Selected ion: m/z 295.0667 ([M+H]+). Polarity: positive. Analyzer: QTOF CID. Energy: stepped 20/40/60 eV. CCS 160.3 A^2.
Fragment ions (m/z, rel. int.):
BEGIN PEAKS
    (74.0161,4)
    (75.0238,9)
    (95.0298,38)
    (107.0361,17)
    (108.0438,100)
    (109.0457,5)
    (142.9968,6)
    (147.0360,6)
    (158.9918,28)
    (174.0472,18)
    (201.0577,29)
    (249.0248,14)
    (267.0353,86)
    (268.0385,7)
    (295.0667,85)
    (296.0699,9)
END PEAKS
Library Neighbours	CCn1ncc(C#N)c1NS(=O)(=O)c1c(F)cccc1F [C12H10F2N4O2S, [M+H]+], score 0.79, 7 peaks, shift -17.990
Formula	C12H11FN4O2S
Fragments	267.0353 C10H8FN4O2S+, 249.0248 C10H6FN4OS+, 158.9918 C6H4FO2S+, 142.9968 C6H4FOS+, 95.0298 C6H4F+
Smiles	CCn1ncc(C#N)c1NS(=O)(=O)c1ccccc1F
Name	N-(4-cyano-1-ethyl-1H-pyrazol-5-yl)-2-fluorobenzene-1-sulfonamide
